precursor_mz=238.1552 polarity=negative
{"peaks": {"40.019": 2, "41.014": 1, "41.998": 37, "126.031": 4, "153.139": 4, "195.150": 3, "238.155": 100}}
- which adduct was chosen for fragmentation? [M-H]-
- Anyone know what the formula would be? C12H21N3O2
- Determine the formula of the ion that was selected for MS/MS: C12H20N3O2-
- Top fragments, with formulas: 126.031 C4H4N3O2-; 41.998 CNO-
- Diagnostic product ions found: 41.998 = cyanate
- RDBE: 4
- Class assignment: Diazines / Pyrimidines and pyrimidine derivatives
- SMILES: CCCCCCCCNc1cc(=O)[nH]c(=O)[nH]1
- Which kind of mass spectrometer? Orbitrap ID-X, MSn scans merged into one pseudo-MS2
- Energy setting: NCE 20/30/40/60 merged
